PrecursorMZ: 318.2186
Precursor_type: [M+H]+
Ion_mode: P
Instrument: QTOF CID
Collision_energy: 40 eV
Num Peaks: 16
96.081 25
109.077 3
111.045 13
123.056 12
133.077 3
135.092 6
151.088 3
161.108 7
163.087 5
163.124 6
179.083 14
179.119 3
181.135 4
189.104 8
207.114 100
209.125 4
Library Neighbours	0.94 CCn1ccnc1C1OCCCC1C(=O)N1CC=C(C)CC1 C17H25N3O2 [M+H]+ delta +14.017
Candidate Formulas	C16H32NO3P (-2.1 ppm), C18H27N3O2 (+3.1 ppm), C8H25F2N9O2 (+4.4 ppm), C13H27F4N3O (+7.2 ppm); 13 CHNOPSFCl formulas within 10 ppm
Formula	C18H27N3O2
Fragments	207.114 C11H15N2O2+; 189.104 C11H13N2O+; 179.083 C9H11N2O2+; 161.108 C10H13N2+; 135.092 C8H11N2+; 123.056 C6H7N2O+; 111.045 C6H7O2+; 96.081 C6H10N+
Smiles	CCn1ccnc1C1OCCCC1C(=O)N1CCC(C)=C(C)C1
